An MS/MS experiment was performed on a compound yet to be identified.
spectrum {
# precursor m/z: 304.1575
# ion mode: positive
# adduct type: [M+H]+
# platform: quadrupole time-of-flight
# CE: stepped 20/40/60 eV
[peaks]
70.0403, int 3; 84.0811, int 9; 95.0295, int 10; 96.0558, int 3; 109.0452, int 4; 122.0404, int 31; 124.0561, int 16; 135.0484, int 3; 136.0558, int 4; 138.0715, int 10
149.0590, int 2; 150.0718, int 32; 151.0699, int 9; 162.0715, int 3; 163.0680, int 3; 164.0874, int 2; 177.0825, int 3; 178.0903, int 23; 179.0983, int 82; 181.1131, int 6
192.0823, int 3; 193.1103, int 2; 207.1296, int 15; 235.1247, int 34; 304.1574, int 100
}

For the [M+H]+ case the neutral comes to 304.1575 - 1.0073 = 303.1502 Da.
Of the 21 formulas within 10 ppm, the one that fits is C15H18FN5O (+2.3 ppm, RDBE 9).
Taking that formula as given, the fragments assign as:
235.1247 C13H16FN2O+, loss of C2H3N3
207.1296 C12H16FN2+, loss of C3H3N3O
179.0983 C10H12FN2+, loss of C5H7N3O
178.0903 C10H11FN2+, loss of C5H8N3O
150.0718 C9H9FN+, loss of C6H10N4O
124.0561 C7H7FN+, loss of C8H12N4O
122.0404 C7H5FN+, loss of C8H14N4O
Fragment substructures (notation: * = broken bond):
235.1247 *C(C)C(=O)N1CCN(c2ccc(F)cc2)CC1
179.0983 *N1CCN(c2ccc(F)cc2)CC1
178.0903 *N1CCN(c2ccc(F)cc2)CC1
The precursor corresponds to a C15H18FN5O species with structure CC(C(=O)N1CCN(c2ccc(F)cc2)CC1)n1cncn1.
